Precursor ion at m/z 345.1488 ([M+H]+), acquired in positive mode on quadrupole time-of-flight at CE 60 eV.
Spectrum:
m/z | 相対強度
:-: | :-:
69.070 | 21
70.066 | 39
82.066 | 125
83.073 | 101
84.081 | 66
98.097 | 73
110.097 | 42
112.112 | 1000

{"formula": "C15H24N2O5S", "name": "2,5-dimethyl-4-{methyl[(1-methylpiperidin-4-yl)methyl]sulfamoyl}furan-3-carboxylic acid", "smiles": "Cc1oc(C)c(S(=O)(=O)N(C)CC2CCN(C)CC2)c1C(=O)O"}
